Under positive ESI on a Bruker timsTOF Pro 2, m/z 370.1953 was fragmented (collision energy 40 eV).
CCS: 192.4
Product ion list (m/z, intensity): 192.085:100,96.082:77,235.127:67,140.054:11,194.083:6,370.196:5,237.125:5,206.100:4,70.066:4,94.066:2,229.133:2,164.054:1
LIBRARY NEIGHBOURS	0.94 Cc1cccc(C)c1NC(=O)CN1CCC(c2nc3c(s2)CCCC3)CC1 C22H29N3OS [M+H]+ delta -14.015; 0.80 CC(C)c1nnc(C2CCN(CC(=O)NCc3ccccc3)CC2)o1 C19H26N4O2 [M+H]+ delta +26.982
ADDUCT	[M+H]+
NEUTRAL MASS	369.1875
FORMULA	C21H27N3OS
FRAGMENTS	235.127 C13H19N2S+; 206.100 C12H16NS+; 192.085 C11H14NS+; 140.054 C7H10NS+; 96.082 C6H10N+; 70.066 C4H8N+
SMILES	Cc1ccccc1NC(=O)CN1CCC(c2nc3c(s2)CCCC3)CC1
